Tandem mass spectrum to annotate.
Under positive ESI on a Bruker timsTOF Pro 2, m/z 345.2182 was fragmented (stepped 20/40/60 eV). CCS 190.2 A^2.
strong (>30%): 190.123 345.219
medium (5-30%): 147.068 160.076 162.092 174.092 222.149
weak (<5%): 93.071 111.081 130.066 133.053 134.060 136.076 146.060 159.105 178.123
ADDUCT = [M+H]+
FORMULA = C20H28N2O3
SMILES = COc1ccccc1N1CCCC(NC(=O)C2(C)CC3CCC2O3)C1
